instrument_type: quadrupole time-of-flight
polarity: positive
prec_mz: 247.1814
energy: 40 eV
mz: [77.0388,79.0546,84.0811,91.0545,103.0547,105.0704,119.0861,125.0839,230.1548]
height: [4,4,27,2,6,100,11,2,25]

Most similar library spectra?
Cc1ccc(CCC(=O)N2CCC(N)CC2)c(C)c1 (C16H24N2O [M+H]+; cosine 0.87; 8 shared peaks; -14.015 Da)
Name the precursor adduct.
[M+H]+
Molecule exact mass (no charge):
246.1732
Molecular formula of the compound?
C15H22N2O
Which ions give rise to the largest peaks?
230.1548 C15H20NO+, 105.0704 C8H9+, 84.0811 C5H10N+
Neutral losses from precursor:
H3N (ammonia) to 230.1548
Telltale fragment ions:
91.0545 = benzyl/tropylium, 77.0388 = phenyl
How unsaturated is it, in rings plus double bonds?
6
Tentative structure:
Cc1ccccc1CCC(=O)N1CCCC1CN
